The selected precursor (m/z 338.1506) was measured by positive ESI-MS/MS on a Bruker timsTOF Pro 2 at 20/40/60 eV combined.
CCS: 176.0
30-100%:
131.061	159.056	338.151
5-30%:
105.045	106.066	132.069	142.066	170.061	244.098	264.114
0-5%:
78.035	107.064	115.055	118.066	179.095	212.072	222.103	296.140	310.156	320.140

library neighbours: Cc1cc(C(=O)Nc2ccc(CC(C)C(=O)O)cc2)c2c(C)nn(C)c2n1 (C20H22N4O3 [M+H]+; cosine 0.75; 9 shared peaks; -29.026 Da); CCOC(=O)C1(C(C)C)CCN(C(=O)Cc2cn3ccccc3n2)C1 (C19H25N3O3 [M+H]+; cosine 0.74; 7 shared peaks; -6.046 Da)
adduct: [M+H]+
formula: C19H19N3O3
fragments: 264.114 C16H14N3O+; 159.056 C9H7N2O+; 132.069 C8H8N2+; 131.061 C8H7N2+; 106.066 C7H8N+
groups: ester; methoxy; aniline nitrogen; benzene ring; pyridine; pyrimidine
smiles: COC(=O)CCc1ccc(NCc2cc(=O)n3ccccc3n2)cc1
